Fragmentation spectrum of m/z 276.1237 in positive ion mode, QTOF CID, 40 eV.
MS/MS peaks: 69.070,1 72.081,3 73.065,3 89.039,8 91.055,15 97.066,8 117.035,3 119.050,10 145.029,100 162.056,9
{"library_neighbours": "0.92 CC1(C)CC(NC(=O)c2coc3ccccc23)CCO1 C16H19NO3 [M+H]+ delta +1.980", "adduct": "[M+H]+", "formula": "C15H17NO4", "fragments": "162.056 C9H8NO2+; 145.029 C9H5O2+; 119.050 C8H7O+; 117.035 C8H5O+; 97.066 C6H9O+; 91.055 C7H7+; 89.039 C7H5+; 72.081 C4H10N+", "smiles": "CCC(C)(CC(=O)O)NC(=O)c1coc2ccccc12"}
